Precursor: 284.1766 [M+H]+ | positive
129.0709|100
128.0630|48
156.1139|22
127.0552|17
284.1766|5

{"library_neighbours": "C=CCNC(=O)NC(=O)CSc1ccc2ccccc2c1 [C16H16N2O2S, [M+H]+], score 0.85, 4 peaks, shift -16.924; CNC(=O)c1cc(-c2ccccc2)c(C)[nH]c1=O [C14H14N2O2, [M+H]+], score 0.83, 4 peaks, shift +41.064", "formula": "C17H21N3O", "fragments": "156.1139 C7H14N3O+; 129.0709 C10H9+; 128.0630 C10H8+", "smiles": "CC(C)(C)c1nc(CN2C3CCC2c2ccccc23)no1", "instrument": "Bruker timsTOF Pro 2", "collision_energy": "stepped 20/40/60 eV", "ccs": "173.3"}
